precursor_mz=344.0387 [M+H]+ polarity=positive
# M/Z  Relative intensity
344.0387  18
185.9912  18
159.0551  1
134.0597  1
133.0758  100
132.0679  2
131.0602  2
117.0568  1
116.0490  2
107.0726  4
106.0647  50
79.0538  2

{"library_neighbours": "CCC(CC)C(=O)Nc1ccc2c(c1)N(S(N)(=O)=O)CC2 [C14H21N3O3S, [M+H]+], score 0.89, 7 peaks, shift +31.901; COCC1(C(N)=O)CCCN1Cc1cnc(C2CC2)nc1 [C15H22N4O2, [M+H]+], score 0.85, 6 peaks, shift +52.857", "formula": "C16H14BrN3O", "fragments": "185.9912 C7H9BrN+, 133.0758 C8H9N2+, 106.0647 C7H8N+", "smiles": "c1(NC(=O)Nc2ccc(Br)cc2C)c[nH]c2ccccc12", "instrument": "Orbitrap ID-X", "collision_energy": "stepped or merged NCE 20/30/60"}
